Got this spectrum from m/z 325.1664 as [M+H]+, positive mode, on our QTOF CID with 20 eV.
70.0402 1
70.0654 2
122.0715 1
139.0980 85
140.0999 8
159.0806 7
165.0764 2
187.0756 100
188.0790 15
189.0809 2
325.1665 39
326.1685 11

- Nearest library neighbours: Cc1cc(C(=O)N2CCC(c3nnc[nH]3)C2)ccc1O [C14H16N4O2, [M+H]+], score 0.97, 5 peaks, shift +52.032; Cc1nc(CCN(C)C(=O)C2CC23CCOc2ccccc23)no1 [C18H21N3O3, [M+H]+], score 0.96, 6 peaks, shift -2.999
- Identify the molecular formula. C18H20N4O2
- Parent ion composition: C18H21N4O2+
- Label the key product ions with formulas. 187.0756 C12H11O2+, 159.0806 C11H11O+, 139.0980 C6H11N4+
- Determine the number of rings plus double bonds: 11
- Identity: 2-(6,7-dimethyl-1-benzofuran-3-yl)-1-[(2R)-2-(1H-1,2,4-triazol-3-yl)pyrrolidin-1-yl]ethan-1-one
- What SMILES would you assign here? c1(C)c(C)ccc2c(CC(=O)N3CCCC3c3nc[nH]n3)coc12
